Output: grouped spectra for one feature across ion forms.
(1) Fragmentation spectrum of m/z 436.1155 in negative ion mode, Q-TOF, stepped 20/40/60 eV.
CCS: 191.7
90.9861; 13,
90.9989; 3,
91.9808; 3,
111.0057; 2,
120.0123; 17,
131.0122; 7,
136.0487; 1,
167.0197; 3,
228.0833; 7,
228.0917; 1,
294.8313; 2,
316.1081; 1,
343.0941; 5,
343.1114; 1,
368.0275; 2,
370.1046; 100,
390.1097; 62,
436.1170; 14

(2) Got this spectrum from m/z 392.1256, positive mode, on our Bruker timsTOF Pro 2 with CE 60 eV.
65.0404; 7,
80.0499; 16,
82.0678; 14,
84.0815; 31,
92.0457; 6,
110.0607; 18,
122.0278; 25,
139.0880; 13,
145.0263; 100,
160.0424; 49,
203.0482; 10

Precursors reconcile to 391.1173 from 436.1155 as [M+HCOO]-, 391.1183 from 392.1256 as [M+H]+.
- MolecularFormula: C16H20F3N3O3S
- Major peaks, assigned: from the [M+HCOO]- precursor, 390.1097 C16H19F3N3O3S-; 370.1046 C16H18F2N3O3S-; 131.0122 C6H2F3-; 120.0123 C3H6NO2S-; 90.9861 C2H3O2S-
- Candidate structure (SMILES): O=C(NCc1c(F)cc(F)cc1F)N1CCC(N2CCCS2(=O)=O)CC1
- Compound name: 4-(1,1-dioxo-1lambda6,2-thiazolidin-2-yl)-N-[(2,4,6-trifluorophenyl)methyl]piperidine-1-carboxamide
